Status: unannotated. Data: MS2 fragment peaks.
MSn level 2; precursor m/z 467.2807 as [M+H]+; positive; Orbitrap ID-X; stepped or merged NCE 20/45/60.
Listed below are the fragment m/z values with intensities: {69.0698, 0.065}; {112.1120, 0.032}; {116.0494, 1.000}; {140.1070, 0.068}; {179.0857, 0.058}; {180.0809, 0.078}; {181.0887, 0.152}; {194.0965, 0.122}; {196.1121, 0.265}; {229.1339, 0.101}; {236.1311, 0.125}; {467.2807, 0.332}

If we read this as [M+H]+, the neutral should be 467.2807 - 1.0073 = 466.2734 Da.
Even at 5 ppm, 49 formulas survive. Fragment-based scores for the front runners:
C30H34N4O +0.3 ppm, 100%
C20H32F2N10O +1.2 ppm, 100%
C27H35FN4O2 -2.1 ppm, 100%
C28H39N2O2P -3.2 ppm, 100%
Rather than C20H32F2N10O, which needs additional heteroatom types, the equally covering C30H34N4O is selected (+0.3 ppm, RDBE 16).
Product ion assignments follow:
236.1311 C16H16N2+, loss of C14H19N2O
196.1121 C14H14N+, loss of C16H21N3O
194.0965 C14H12N+, loss of C16H23N3O
181.0887 C13H11N+, loss of C17H24N3O
116.0494 C8H6N+, loss of C22H29N3O
Which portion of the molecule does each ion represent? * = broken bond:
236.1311 *N1CCN(c2ccccc2-c2ccccc2)CC1
116.0494 *Cc1ccc(C#N)cc1
The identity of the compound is N#Cc1ccc(CNC(=O)CCCCCN2CCN(c3ccccc3-c3ccccc3)CC2)cc1, formula C30H34N4O.
What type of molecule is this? Diazinanes / Piperazines
